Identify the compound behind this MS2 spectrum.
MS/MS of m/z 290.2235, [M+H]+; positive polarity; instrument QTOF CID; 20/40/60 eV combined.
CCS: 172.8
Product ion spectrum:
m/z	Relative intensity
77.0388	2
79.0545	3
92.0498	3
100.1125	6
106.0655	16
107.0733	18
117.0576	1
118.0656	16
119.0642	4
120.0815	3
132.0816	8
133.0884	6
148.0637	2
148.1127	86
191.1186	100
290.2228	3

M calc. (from [M+H]+): 290.2235 - 1.0073 = 289.2162 Da
Tolerance 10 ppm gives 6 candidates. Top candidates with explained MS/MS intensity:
C14H28FN3O2 -1.1 ppm, 2%
C17H27N3O +2.8 ppm, 96%
C10H24FN9 +8.1 ppm, 10%
C14H31N3OS -8.9 ppm, 4%
The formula C17H27N3O best accounts for the observed fragments, at +2.8 ppm and RDBE 6.
Working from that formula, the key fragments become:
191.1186 C11H15N2O+, loss of C6H13N
148.1127 C10H14N+, loss of C7H14N2O
133.0884 C9H11N+, loss of C8H17N2O
132.0816 C9H10N+, loss of C8H18N2O
107.0733 C7H9N+, loss of C10H19N2O
106.0655 C7H8N+, loss of C10H20N2O
100.1125 C6H14N+, loss of C11H14N2O
Pieces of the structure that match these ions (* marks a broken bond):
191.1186 *C(=O)NC(c1ncccc1C)C(C)C
148.1127 *C(c1ncccc1C)C(C)C
107.0733 *C(*)c1ncccc1C
106.0655 *C(*)c1ncccc1C
Structure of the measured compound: 3-ethyl-3-methyl-N-[2-methyl-1-(3-methylpyridin-2-yl)propyl]azetidine-1-carboxamide, C17H27N3O, CCC1(C)CN(C(=O)NC(c2ncccc2C)C(C)C)C1.
